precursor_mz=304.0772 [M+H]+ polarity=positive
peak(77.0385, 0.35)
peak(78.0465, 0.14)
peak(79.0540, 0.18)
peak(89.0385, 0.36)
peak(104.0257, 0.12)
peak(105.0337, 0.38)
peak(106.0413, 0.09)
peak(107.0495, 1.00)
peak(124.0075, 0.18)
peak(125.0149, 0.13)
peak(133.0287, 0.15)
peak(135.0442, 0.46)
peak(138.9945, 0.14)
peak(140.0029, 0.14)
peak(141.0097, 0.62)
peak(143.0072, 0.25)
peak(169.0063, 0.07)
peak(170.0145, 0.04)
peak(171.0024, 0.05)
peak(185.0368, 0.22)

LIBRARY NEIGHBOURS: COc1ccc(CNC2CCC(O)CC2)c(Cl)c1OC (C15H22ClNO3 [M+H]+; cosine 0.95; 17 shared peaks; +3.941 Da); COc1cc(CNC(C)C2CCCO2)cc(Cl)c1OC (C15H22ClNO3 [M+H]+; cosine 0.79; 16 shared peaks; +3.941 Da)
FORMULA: C13H18ClNO3S
GROUPS: methoxy; tertiary amine; benzene ring; aryl chloride
SMILES: COc1ccc(CN2CCS(=O)CC2)c(Cl)c1OC
INSTRUMENT: Bruker timsTOF Pro 2
COLLISION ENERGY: 60 eV
CCS: 166.0
